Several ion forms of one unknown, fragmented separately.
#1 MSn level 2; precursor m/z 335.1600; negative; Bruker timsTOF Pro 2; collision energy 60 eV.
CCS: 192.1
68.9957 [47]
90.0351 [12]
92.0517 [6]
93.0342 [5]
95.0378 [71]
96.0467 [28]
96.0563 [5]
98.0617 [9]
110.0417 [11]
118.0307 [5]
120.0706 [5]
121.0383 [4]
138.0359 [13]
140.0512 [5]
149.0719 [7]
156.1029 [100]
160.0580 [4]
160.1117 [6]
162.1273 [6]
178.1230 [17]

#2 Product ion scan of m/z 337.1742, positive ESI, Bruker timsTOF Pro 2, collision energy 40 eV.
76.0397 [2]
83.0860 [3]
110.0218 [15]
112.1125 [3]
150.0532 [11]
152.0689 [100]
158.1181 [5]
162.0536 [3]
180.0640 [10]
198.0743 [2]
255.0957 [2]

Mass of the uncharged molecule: 336.1673 from 335.1600 as [M-H]-, 336.1669 from 337.1742 as [M+H]+.
Q: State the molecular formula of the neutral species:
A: C15H23F3N2O3
Q: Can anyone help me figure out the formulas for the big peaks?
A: from the [M+H]+ precursor, 180.0640 C7H9F3NO+, 158.1181 C8H16NO2+, 152.0689 C6H9F3N+, 150.0532 C6H7F3N+, 110.0218 C3H3F3N+
Q: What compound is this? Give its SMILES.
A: O=C(O)CN(C(=O)C1CCN(CC(F)(F)F)C1)C1CCCCC1
